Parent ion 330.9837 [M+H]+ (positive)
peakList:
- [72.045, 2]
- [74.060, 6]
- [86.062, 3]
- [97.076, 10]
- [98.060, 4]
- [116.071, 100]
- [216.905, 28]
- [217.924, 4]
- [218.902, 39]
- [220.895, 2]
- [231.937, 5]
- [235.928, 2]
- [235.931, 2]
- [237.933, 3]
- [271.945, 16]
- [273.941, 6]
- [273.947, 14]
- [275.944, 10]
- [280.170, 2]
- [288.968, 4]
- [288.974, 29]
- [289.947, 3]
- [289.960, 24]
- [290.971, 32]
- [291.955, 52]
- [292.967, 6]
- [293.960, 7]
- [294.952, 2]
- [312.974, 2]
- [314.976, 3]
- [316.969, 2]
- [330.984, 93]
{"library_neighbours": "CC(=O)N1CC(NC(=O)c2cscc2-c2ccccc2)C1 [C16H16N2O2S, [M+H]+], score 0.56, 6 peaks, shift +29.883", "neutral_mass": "329.9771", "formula": "C12H12BrClN2O2", "fragments": "288.974 C10H11BrClN2O+, 271.945 C10H8BrClNO+, 216.905 C7H3BrClO+", "smiles": "CC(=O)N1CC(NC(=O)c2cccc(Br)c2Cl)C1", "instrument": "Bruker timsTOF Pro 2", "collision_energy": "20 eV", "ccs": "159.4"}
